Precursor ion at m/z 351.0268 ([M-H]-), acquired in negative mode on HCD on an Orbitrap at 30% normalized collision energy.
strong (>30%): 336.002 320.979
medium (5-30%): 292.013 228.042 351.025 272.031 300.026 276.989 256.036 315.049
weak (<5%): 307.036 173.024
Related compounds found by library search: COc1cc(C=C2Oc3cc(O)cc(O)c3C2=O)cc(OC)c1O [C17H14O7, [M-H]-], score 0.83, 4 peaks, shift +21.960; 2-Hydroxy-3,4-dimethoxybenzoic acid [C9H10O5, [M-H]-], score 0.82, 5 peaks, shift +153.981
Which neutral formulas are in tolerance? C9H16Cl2F2N4O2S (+0.5 ppm), C16H13ClO7 (-2.6 ppm), C11H9FN8OS2 (+4.5 ppm), C23H9FOS (-4.9 ppm); 78 CHNOPSFCl formulas within 5 ppm
Best-fit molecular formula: C16H13ClO7
Losses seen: CH3 (a methyl radical) to 336.002
Predicted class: Phenylpropanoids and polyketides / Isocoumarins and derivatives
Assigned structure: COC1=C(Cl)C(C)(O)c2c(oc(=O)c3c(O)cc(OC)cc23)C1=O
Identified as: (1R)-2-chloro-1,7-dihydroxy-3,9-dimethoxy-1-methylbenzo[c]chromene-4,6-dione
Which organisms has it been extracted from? Rhizopycnis vagum
